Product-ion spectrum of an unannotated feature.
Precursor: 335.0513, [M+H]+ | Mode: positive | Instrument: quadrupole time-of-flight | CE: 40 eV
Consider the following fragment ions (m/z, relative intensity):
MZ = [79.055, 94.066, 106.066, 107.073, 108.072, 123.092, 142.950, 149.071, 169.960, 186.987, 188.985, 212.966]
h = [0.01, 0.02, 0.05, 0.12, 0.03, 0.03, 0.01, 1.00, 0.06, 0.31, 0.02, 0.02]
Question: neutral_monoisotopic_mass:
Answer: 334.0429
Question: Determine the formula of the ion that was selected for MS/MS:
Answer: C14H16BrN4O+
Question: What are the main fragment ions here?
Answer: 186.987 C6H8BrN2+; 169.960 C6H5BrN+; 149.071 C8H9N2O+; 107.073 C7H9N+; 106.066 C7H8N+
Question: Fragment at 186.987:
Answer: C6H8BrN2+
Question: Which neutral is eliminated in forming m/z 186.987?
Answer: C8H8N2O
Question: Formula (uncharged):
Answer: C14H15BrN4O
Question: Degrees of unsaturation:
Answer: 9
Question: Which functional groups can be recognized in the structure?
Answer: urea; pyridine; aryl bromide
Question: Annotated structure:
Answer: Cc1cncc(CNC(=O)Nc2ccc(Br)c(C)n2)c1
Question: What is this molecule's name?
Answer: 1-(5-bromo-6-methylpyridin-2-yl)-3-[(5-methylpyridin-3-yl)methyl]urea
